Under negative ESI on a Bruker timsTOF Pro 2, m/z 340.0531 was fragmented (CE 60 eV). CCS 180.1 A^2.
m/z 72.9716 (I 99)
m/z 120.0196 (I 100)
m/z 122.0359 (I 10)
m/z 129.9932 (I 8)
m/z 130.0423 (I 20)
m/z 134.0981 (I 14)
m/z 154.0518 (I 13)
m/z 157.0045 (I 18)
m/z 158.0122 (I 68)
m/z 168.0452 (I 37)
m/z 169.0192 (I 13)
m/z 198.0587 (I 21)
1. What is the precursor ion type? [M-H]-
2. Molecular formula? C14H16ClN3O3S
3. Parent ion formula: C14H15ClN3O3S-
4. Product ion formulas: 198.0587 C9H12NO2S-; 158.0122 C5H5ClN3O-; 129.9932 C4H3ClN2O-; 122.0359 C5H4N3O-; 120.0196 C5H2N3O-
5. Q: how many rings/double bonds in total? 8
6. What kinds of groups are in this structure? sulfonamide, benzene ring, aryl chloride
7. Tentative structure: CCCc1ccc(S(=O)(=O)Nc2cnn(C)c(=O)c2Cl)cc1
8. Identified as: N-(5-chloro-1-methyl-6-oxo-1,6-dihydropyridazin-4-yl)-4-propylbenzene-1-sulfonamide
